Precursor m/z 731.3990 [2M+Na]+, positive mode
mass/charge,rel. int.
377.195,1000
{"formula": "C20H26N4O2", "fragments": "377.195 C20H26N4NaO2+", "rdbe": "10", "instrument": "Bruker timsTOF Pro 2", "collision_energy": "20 eV", "ccs": "273.4"}
